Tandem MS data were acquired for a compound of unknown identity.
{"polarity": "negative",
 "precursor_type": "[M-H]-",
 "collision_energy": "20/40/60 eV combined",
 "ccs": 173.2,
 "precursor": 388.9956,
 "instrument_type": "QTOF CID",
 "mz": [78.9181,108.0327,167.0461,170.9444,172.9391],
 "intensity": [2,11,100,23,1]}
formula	C14H13BrF2N2O4
smiles	COC(=O)C1=C(C)NC(=O)NC1c1cc(Br)ccc1OC(F)F
